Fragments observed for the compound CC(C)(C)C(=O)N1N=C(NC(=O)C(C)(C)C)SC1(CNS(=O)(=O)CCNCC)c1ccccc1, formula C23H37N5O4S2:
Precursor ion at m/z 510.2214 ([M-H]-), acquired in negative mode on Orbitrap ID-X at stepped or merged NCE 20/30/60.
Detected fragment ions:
# Large (> 30 %)
125.0716 [C6H9N2O-]; 224.1398 [C11H18N3O2-]
# Medium (5–30 %)
136.0435 [C4H10NO2S-]; 235.1114; 510.2192 [C23H36N5O4S2-]
# Small (≤ 5 %)
63.9620 [O2S-]; 285.0728 [C12H17N2O2S2-]
